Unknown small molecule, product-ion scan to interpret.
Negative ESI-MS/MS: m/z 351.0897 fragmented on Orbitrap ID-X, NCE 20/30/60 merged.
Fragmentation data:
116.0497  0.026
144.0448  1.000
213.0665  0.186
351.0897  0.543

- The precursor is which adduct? [M-H]-
- Neutral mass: 352.0979
- Proposed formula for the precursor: C20H16ClN2O2-
- For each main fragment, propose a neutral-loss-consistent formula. 213.0665 C12H9N2O2-; 144.0448 C9H6NO-
- Peak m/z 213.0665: C12H9N2O2-
- Precursor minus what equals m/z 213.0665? C8H7Cl
- What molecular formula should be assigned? C20H17ClN2O2
- What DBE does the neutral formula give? 13
- Moieties: amide; benzene ring; pyridine; aryl chloride
- Identify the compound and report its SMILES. O=C(NC1CC(c2cccc(Cl)c2)C1)c1cc2ccccc2c(=O)[nH]1
